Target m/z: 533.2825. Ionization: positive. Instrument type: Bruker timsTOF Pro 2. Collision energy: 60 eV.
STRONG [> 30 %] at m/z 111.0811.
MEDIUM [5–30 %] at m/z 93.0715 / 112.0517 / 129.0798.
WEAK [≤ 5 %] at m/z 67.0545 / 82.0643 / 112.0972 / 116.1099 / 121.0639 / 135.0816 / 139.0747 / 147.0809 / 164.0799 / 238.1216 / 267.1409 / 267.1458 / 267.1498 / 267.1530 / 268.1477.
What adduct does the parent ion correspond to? [2M+H]+. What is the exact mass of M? 266.1379. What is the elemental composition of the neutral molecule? C12H18N4O3. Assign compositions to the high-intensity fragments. 267.1458 C12H19N4O3+; 147.0809 C10H11O+; 112.0517 C4H6N3O+; 111.0811 C7H11O+; 93.0715 C7H9+; 67.0545 C5H7+. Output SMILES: CC1(C(=O)NCCc2n[nH]c(=O)[nH]2)CC2CCC1O2.
